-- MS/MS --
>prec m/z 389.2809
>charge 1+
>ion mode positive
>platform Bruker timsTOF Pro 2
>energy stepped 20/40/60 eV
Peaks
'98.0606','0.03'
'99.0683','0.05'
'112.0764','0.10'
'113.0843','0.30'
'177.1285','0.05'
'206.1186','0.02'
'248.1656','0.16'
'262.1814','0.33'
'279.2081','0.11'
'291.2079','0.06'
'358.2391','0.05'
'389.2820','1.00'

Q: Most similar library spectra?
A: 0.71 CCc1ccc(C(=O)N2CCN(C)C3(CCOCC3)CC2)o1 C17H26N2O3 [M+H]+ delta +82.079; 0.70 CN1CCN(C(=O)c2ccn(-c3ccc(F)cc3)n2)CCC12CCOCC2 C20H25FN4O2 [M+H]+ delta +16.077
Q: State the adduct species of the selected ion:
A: [M+H]+
Q: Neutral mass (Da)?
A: 388.2726
Q: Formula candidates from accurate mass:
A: C23H36N2O3 (+2.7 ppm), C21H38F2N2S (+3.2 ppm), C23H36F4 (-4.4 ppm), C28H36O (-7.7 ppm); 22 CHNOPSFCl formulas within 10 ppm
Q: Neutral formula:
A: C23H36N2O3
Q: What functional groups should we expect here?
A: amide; tertiary amine; benzene ring
Q: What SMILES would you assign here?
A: CC(Oc1cccc(C(C)(C)C)c1)C(=O)N1CCN(C)C2(CCOCC2)CC1
